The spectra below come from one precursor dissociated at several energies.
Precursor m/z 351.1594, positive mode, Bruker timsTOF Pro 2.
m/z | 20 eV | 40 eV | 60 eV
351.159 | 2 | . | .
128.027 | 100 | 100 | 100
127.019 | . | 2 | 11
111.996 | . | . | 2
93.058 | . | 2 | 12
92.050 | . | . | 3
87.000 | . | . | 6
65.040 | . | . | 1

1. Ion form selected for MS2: [M+H]+
2. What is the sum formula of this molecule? C17H23ClN4O2
3. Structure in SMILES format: C(=O)(C1CCOC1c1nccn1CC)N(C)Cc1cc(Cl)cn1C
